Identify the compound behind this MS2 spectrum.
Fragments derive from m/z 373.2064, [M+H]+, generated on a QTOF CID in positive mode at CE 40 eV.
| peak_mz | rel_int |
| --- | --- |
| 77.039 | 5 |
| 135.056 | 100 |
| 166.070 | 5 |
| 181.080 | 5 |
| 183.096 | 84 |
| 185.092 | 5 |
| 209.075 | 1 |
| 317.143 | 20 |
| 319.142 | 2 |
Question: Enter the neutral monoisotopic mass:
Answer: 372.1984
Question: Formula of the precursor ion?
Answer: C20H29N4OS+
Question: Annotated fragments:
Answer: 317.143 C16H21N4OS+; 183.096 C9H15N2S+; 135.056 C7H7N2O+
Question: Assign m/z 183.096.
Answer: C9H15N2S+
Question: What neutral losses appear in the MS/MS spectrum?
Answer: C4H8 (butene) to 317.143
Question: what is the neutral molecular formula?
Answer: C20H28N4OS
Question: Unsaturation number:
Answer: 9
Question: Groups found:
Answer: amide; piperidine; pyrazole; thiazole
Question: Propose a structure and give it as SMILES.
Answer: C1(c2cc(C(=O)N3CCC(c4ncc(C)s4)CC3)nn2C(C)(C)C)CC1
Question: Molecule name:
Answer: 1-(1-tert-butyl-5-cyclopropyl-1H-pyrazole-3-carbonyl)-4-(5-methyl-1,3-thiazol-2-yl)piperidine
